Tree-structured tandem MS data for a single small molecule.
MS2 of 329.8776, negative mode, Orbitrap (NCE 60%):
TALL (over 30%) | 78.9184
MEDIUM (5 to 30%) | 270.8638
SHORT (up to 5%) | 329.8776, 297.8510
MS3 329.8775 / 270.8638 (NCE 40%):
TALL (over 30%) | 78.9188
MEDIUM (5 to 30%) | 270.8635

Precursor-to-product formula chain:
C10H6Br2NO2-, minus C2H3O2 gives C8H3Br2N-
{"adduct": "[M-H]-", "formula": "C10H7Br2NO2", "smiles": "COC(=O)c1c[nH]c2cc(Br)c(Br)cc12"}
